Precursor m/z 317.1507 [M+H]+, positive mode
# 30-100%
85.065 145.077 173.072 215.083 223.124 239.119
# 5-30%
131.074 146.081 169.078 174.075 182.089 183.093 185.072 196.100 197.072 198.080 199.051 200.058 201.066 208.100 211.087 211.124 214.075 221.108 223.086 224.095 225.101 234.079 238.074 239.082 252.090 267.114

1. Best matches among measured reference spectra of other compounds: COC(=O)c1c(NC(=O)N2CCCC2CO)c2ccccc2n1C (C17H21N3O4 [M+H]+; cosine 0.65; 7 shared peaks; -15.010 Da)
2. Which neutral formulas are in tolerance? C17H20N2O4 (+3.5 ppm), C15H17FN6O (-4.3 ppm), C17H21ClN4 (-6.5 ppm), C14H24N2O4S (-7.1 ppm); 46 CHNOPSFCl formulas within 10 ppm
3. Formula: C17H20N2O4
4. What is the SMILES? COC(=O)c1c(NC(=O)C2CCCCO2)c2ccccc2n1C
5. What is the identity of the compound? methyl 1-methyl-3-(oxane-2-amido)-1H-indole-2-carboxylate
6. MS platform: Bruker timsTOF Pro 2
7. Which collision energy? 40 eV
